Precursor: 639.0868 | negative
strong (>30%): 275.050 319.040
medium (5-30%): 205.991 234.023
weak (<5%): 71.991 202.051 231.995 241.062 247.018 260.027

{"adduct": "[2M-H]-", "neutral_mass": "320.0467", "formula": "C14H12N2O5S", "fragments": "275.050 C13H11N2O3S-", "groups": "carboxylic acid, amide, benzene ring, thiazole", "name": "2-{[(2,3-dihydro-1,4-benzodioxin-6-yl)formamido]methyl}-1,3-thiazole-4-carboxylic acid", "smiles": "O=C(NCc1nc(C(=O)O)cs1)c1ccc2c(c1)OCCO2", "instrument": "Bruker timsTOF Pro 2", "collision_energy": "20/40/60 eV combined", "ccs": "234.7"}
